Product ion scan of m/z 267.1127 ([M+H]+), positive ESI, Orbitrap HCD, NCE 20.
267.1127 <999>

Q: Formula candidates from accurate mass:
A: C16H14N2O2 (-0.4 ppm), C7H16FN6O2P (-0.8 ppm), C11H17F3N2S (-3.9 ppm); 12 CHNOPSFCl formulas within 5 ppm
Q: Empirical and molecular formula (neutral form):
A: C16H14N2O2
